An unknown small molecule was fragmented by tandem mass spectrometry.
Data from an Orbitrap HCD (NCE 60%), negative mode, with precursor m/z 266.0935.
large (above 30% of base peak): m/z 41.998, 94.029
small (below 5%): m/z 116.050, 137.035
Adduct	[M-H]-
Formula	C15H13N3O2
Smiles	O=C(NCc1cc2ccccc2[nH]1)c1cc[nH]c(=O)c1
